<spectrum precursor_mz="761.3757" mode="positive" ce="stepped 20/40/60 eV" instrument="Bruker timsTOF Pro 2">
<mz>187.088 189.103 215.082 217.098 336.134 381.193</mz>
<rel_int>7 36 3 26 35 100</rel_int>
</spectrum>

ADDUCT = [2M+H]+
FORMULA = C21H24N4O3
FRAGMENTS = 381.193 C21H25N4O3+, 336.134 C19H18N3O3+, 217.098 C12H13N2O2+, 189.103 C11H13N2O+, 187.088 C11H11N2O+
SMILES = c12ccccc1n(CC(=O)Nc1cccc(C(=O)N(C)C)c1)c(=O)n2CCC
